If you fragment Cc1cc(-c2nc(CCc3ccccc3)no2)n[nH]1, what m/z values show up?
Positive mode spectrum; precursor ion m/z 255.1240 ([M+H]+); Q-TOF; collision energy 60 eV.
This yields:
77.039, 0.119 "C6H5+" | 94.065, 0.022 | 103.054, 0.211 "C8H7+" | 106.065, 0.125 | 108.056, 0.025 | 109.040, 1.000 | 130.066, 0.243 | 147.093, 0.053 "C9H11N2+"
